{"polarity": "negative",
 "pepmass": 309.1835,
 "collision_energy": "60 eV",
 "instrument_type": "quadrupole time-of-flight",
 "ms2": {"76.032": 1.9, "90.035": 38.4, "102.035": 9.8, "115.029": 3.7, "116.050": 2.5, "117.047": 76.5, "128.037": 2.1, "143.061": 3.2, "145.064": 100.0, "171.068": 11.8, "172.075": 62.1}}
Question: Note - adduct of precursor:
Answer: [M-H]-
Question: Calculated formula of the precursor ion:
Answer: C17H21N6-
Question: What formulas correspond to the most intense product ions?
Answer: 172.075 C9H8N4-, 171.068 C9H7N4-, 145.064 C8H7N3-, 117.047 C7H5N2-, 90.035 C6H4N-
Question: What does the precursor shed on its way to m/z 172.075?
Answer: C8H13N2
Question: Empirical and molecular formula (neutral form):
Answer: C17H22N6
Question: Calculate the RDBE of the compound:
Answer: 10
Question: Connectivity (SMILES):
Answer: CC(C)c1nn(C)cc1CNc1cccc(-c2n[nH]c(C)n2)c1
